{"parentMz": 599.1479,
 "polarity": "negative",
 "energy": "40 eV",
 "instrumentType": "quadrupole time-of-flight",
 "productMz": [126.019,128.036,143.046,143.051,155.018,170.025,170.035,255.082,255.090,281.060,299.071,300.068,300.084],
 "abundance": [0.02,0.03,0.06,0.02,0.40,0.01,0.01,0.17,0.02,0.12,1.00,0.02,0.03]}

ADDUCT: [2M-H]-
FORMULA: C12H16N2O5S
GROUPS: carboxylic acid; amide; sulfonamide; benzene ring
SMILES: Cc1ccc(S(=O)(=O)NC(CCC(N)=O)C(=O)O)cc1
